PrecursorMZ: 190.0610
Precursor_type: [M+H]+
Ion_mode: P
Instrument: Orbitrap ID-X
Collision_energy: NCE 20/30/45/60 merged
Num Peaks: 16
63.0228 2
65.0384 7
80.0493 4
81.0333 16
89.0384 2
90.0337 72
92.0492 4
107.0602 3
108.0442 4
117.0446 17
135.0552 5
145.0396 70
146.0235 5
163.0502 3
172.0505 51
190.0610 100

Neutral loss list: H2O (water) to 172.0505
MolecularFormula: C9H7N3O2
Which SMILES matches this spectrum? c1cccc(C(=O)O)c1-n1cncn1
